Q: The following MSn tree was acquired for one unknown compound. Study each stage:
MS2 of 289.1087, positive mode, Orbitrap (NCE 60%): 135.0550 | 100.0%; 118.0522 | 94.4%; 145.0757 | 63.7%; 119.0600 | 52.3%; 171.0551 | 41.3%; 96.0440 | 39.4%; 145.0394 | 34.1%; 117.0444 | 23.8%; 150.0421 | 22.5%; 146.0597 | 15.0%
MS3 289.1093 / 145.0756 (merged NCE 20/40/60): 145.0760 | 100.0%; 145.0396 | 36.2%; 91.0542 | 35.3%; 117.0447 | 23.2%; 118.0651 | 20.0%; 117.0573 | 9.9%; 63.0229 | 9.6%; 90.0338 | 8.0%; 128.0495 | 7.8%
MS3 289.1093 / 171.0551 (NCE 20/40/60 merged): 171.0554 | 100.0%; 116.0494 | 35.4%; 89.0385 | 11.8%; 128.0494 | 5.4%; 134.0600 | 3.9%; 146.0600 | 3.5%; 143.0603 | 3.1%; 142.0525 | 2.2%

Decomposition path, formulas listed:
C17H13N4O+, minus C8H4N2O gives C9H9N2+
C17H13N4O+, minus C7H6N2 gives C10H7N2O+
Identify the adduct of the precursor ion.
[M+H]+
State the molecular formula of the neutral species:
C17H12N4O
Proposed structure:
O=C(Nc1cnc2ccccc2c1)c1ccc2nccn2c1
Record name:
N-(quinolin-3-yl)imidazo[1,2-a]pyridine-6-carboxamide
